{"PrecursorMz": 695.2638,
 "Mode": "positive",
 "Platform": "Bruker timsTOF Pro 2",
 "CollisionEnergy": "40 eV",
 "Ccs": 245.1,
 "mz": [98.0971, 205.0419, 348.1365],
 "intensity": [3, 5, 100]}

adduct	[2M+H]+
precursor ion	C34H37F2N6O8+
fragments	98.0971 C6H12N+
formula	C17H18FN3O4
rdbe	10
smiles	O=C(Cn1cnc2ccc(F)cc2c1=O)NC1(C(=O)O)CCCCC1
